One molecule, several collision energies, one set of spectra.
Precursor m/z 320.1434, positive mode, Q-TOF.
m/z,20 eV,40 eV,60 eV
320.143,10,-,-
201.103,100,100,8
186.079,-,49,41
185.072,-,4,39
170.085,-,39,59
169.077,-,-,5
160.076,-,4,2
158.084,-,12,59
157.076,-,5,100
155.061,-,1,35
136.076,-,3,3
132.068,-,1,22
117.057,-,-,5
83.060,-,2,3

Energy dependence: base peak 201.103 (C12H13N2O+) at low CE -> 157.076 (C10H9N2+) at high CE.
adduct	[M+H]+
fragments	201.103 C12H13N2O+; 186.079 C11H10N2O+; 185.072 C11H9N2O+; 170.085 C11H10N2+; 158.084 C10H10N2+; 157.076 C10H9N2+; 155.061 C10H7N2+
formula	C16H21N3O2S
smiles	COc1ccc(C(NC(=O)CCSC)c2nccn2C)cc1
